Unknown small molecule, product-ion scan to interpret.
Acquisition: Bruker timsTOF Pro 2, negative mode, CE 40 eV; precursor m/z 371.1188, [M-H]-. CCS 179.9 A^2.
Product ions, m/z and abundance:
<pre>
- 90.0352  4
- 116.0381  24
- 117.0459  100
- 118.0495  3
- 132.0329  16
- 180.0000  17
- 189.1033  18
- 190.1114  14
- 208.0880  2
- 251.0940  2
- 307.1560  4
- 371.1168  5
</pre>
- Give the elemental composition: C18H20N4O3S
- What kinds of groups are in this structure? amide; aniline nitrogen; sulfonamide; benzene ring; pyridine
- SMILES: CC(C)(C)NC(=O)c1ccc(NS(=O)(=O)c2c[nH]c3ncccc23)cc1
